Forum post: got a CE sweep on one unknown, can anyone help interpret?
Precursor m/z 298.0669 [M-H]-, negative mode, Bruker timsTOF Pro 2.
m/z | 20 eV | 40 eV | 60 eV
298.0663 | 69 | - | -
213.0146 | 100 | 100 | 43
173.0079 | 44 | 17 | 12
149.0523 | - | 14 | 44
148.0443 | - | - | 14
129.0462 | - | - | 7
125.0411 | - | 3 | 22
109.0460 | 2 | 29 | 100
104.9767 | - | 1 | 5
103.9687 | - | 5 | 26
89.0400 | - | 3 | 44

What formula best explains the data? C12H14FN3O3S
Best-matching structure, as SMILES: O=S(=O)(Nc1nnc(C(C)C)o1)c1ccc(C)c(F)c1
Q: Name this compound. 3-fluoro-4-methyl-N-[5-(propan-2-yl)-1,3,4-oxadiazol-2-yl]benzene-1-sulfonamide
